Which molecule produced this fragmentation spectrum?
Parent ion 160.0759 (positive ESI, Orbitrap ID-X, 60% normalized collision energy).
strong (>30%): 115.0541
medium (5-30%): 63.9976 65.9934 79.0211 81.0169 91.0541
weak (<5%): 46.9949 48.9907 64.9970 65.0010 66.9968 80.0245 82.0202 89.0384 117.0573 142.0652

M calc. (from [M+H]+): 160.0759 - 1.0073 = 159.0686 Da
One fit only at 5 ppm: C10H9NO (error +1.3 ppm, ring plus double bond equivalents 7).
Main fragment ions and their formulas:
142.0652 C10H8N+, loss of water (H2O)
117.0573 C8H7N+, loss of C2H3O
115.0541 C9H7+, loss of CH3NO
91.0541 C7H7+, loss of C3H3NO; benzyl/tropylium
Compound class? Benzenoids > Indanes > Indanones
Compound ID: Drinidene; molecular formula C10H9NO; SMILES c1ccc2c(c1)C(=O)C(=CN)C2
